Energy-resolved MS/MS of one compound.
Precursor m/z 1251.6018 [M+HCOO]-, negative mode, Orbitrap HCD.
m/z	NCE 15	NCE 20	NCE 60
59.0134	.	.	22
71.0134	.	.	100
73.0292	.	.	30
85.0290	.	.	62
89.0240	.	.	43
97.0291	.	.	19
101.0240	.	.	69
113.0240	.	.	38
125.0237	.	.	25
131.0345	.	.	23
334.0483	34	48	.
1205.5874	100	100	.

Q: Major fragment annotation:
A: 131.0345 C5H7O4-, 125.0237 C6H5O3-, 113.0240 C5H5O3-, 101.0240 C4H5O3-, 97.0291 C5H5O2-, 89.0240 C3H5O3-, 85.0290 C4H5O2-, 73.0292 C3H5O2-
Q: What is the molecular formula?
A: C58H94O26
Q: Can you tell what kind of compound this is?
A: Lipids and lipid-like molecules > Prenol lipids > Triterpenoids
Q: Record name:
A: Jujuboside A
Q: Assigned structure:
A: CC(C)=CC1CC(C)(O)C2C3CCC4C5(C)CCC(OC6OCC(O)C(OC7OC(COC8OC(CO)C(O)C(O)C8O)C(O)C(O)C7OC7OCC(O)C(O)C7O)C6OC6OC(C)C(O)C(O)C6O)C(C)(C)C5CCC4(C)C34COC2(C4)O1
Q: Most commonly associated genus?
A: Ziziphus
